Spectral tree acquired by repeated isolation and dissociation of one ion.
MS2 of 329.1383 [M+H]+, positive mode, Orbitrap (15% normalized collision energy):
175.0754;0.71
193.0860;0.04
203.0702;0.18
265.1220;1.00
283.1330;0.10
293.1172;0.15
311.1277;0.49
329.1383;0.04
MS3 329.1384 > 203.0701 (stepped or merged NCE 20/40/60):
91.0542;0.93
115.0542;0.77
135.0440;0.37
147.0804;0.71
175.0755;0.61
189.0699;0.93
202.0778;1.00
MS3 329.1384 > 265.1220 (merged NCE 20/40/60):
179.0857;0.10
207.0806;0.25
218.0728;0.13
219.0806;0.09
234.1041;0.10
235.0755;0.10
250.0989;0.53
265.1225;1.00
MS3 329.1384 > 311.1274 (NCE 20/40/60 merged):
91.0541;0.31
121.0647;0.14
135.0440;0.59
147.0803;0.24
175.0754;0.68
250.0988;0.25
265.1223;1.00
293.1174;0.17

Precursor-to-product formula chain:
C19H21O5+ -(C7H10O2)-> C12H11O3+
C19H21O5+ -(CH4O3)-> C18H17O2+
C19H21O5+ -(H2O)-> C19H19O4+
1. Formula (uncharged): C19H20O5
2. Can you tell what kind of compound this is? Phenylpropanoids and polyketides / Stilbenes
3. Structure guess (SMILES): COc1ccccc1C(=O)C(CCC(=O)O)c1ccccc1OC
